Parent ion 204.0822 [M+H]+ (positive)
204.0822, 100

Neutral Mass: 203.0746
Candidate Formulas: C4H12ClF2N5 (0.0 ppm), C12H10FNO (+1.4 ppm), C9H11F2NO2 (-4.2 ppm)
Formula: C12H10FNO
Instrument: Orbitrap ID-X
Collision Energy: NCE 15%
